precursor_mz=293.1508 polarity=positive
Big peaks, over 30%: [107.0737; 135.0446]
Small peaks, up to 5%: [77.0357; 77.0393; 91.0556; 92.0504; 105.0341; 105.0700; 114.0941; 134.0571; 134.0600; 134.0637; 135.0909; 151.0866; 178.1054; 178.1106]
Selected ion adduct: [M+H]+
Identify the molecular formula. C15H20N2O4
Identify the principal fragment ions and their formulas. 151.0866 C8H11N2O+, 135.0446 C8H7O2+, 134.0600 C8H8NO+, 107.0737 C7H9N+, 105.0700 C8H9+
Neutral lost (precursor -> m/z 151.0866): C7H10O3
Functional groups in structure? amide; benzene ring
Propose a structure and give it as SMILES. CCN(C)C(=O)C(C)NC(=O)Cc1ccc2c(c1)OCO2
Instrument: Bruker timsTOF Pro 2
Which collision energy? 40 eV
Collision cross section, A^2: 169.1
